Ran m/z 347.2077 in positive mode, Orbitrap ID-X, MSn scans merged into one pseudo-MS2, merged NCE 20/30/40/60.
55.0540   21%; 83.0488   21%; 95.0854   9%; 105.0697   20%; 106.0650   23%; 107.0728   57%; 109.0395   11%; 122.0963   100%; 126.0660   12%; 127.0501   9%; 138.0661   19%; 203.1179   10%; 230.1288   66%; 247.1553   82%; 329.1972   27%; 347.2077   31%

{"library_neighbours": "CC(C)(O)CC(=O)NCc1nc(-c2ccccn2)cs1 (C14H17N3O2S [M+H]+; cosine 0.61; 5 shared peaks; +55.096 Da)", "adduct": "[M+H]+", "neutral_mass": "346.2005", "formula": "C18H26N4O3", "fragments": "329.1972 C18H25N4O2+; 247.1553 C13H19N4O+; 230.1288 C13H16N3O+; 122.0963 C8H12N+; 107.0728 C7H9N+", "smiles": "COc1ccnc(NCC23CC(NC(=O)C4CC4C)(C2)C(C)(C)O3)n1"}
